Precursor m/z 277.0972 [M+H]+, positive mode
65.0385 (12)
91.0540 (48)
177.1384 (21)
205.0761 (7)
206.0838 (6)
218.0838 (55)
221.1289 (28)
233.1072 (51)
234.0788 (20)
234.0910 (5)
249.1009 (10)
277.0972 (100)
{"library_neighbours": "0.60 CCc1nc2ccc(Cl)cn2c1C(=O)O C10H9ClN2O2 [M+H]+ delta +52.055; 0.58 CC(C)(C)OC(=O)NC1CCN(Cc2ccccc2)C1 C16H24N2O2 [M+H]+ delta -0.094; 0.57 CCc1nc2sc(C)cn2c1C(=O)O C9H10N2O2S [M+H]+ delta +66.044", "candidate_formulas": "C17H12N2O2 (+0.2 ppm), C7H10F2N8O2 (+1.6 ppm), C12H15F3N2S (-3.2 ppm); 18 CHNOPSFCl formulas within 5 ppm", "formula": "C17H12N2O2", "class": "N-alkylindoles", "smiles": "Cn1c(O)c(C2=c3ccccc3=NC2=O)c2ccccc21", "name": "Meisoindigo", "instrument": "Orbitrap ID-X, MSn scans merged into one pseudo-MS2", "collision_energy": "merged NCE 20/40/45/60"}
